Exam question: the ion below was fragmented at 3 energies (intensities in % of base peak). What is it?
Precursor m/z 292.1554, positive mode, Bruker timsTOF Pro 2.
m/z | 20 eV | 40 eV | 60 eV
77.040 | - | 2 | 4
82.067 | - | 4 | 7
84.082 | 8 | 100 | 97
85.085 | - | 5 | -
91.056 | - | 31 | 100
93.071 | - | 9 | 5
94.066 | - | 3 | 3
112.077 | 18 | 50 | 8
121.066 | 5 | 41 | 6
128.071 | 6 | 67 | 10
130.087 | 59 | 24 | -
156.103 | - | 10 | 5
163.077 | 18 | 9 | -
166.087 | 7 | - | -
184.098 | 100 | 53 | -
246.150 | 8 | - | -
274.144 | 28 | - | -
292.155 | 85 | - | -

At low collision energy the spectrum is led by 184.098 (C9H14NO3+); at high energy, 91.056 (C7H7+) takes over.
1. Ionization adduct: [M+H]+
2. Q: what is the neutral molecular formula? C16H21NO4
3. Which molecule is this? 1-[3-(3-methylphenoxy)propanoyl]piperidine-3-carboxylic acid
4. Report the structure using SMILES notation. Cc1cccc(OCCC(=O)N2CCCC(C(=O)O)C2)c1
